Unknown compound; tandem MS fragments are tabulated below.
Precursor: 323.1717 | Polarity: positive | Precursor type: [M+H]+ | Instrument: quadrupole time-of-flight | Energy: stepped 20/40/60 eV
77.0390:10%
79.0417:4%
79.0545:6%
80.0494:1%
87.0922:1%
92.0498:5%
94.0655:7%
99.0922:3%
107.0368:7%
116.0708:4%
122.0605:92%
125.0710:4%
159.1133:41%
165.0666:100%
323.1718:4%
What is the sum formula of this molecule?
C15H22N4O4
Candidate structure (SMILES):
COCC(=O)N1CCN(C(=O)NCc2cccc(OC)n2)CC1
